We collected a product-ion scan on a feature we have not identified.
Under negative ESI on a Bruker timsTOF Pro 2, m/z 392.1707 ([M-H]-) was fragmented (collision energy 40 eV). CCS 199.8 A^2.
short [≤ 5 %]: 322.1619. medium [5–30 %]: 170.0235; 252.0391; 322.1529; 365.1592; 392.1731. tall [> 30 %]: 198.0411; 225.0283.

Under [M-H]-, neutral M equals 392.1707 + 1.0073 = 393.1780 Da.
Note: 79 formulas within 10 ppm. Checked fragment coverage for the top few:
C14H28FN7OS2 -0.3 ppm, 100%
C14H28N5O6P +0.7 ppm, 100%
C19H22F3N5O +0.8 ppm, 100%
C17H27N7S2 +2.6 ppm, 99%
Coverage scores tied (C19H22F3N5O, C14H28N5O6P); formula set to C19H22F3N5O (+0.8 ppm, RDBE 10).
The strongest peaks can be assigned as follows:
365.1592 C18H20F3N4O-, loss of hydrogen cyanide (CHN)
252.0391 C11H5F3N3O-, loss of C8H16N2
The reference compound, O=C(Nc1cnn(-c2ccc(C(F)(F)F)cc2)c1)N1CCC2CNCC2CC1, has the formula C19H22F3N5O.
